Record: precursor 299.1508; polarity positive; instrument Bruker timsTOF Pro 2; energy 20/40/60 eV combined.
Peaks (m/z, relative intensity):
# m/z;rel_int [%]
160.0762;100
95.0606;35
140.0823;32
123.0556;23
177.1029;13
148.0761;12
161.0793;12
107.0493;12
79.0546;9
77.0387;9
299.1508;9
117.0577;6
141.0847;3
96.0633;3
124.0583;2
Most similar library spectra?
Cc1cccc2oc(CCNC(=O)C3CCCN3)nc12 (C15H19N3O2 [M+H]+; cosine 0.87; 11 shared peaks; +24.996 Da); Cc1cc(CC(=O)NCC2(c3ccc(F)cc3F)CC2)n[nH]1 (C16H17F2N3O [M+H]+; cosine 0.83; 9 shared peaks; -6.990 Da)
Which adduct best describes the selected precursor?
[M+H]+
Neutral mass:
298.1430
What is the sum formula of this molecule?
C16H18N4O2
Motif-indicating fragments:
77.0387 = phenyl
Which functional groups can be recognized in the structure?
amide; benzene ring; pyrazole
SMILES:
Cc1cc(CC(=O)NCCc2nc3c(C)cccc3o2)n[nH]1
